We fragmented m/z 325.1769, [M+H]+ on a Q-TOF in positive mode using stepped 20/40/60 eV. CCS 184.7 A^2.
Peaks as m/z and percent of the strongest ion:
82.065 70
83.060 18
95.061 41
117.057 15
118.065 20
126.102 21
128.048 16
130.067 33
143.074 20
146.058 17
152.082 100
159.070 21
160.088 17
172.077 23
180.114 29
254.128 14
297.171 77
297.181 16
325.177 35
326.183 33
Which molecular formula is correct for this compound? C17H20N6O. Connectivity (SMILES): CCc1ccccc1-n1cc(C(=O)N(C)CCc2c[nH]cn2)nn1.
